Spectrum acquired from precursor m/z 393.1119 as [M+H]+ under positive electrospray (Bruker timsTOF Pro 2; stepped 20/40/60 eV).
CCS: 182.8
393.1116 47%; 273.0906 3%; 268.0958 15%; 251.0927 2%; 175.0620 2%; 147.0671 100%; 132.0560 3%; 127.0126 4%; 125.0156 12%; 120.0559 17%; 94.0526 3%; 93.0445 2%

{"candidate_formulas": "C21H17ClN4O2 (+1.6 ppm), C10H18FN10O2PS (-2.6 ppm), C17H23Cl2FN2O3 (-6.0 ppm), C11H20F3N4O6P (-6.7 ppm), C11H20ClF3N6O2S (+9.5 ppm); 179 CHNOPSFCl formulas within 10 ppm", "formula": "C21H17ClN4O2", "precursor_ion": "C21H18ClN4O2+", "fragments": "268.0958 C14H12N4O2+, 147.0671 C7H7N4+, 120.0559 C6H6N3+", "diagnostic_ions": "125.0156 = chlorobenzyl", "smiles": "O=C(NCc1nnc2ccccn12)c1ccccc1OCc1ccc(Cl)cc1"}
